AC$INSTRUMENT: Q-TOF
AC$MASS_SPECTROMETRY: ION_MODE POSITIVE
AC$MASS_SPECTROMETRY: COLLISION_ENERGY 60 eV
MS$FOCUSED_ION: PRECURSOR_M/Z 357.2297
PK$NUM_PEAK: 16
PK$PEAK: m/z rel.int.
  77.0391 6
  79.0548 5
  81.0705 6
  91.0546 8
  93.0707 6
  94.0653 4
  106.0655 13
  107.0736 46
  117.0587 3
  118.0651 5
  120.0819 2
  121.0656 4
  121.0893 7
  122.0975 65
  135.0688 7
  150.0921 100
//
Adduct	[M+H]+
Formula	C20H28N4O2
Smiles	CCc1nnc(C23CCCC2CN(Cc2c(C)cc(OC)nc2C)C3)o1
